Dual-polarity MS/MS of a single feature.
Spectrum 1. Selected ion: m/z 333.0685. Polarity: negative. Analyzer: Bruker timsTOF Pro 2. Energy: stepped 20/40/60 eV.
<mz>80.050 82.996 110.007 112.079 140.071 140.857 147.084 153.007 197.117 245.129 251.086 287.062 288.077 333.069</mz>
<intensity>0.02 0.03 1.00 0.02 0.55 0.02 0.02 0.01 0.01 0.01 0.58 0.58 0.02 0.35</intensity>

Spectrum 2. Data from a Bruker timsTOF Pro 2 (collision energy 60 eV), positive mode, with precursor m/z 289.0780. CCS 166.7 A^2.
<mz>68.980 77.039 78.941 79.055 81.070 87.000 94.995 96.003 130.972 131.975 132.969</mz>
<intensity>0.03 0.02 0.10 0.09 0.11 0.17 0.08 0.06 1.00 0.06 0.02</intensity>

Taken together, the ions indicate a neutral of 288.0703 from 333.0685 as [M+HCOO]-, 288.0707 from 289.0780 as [M+H]+.
Formula: C12H17ClN2O2S
Assign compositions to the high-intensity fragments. from the [M+HCOO]- precursor, 287.062 C12H16ClN2O2S-; 251.086 C12H15N2O2S-; 140.071 C7H10NO2-; 110.007 C5H4NS-
Structure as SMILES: c1(CNC(=O)NC2CCC(CO)C2)ccc(Cl)s1
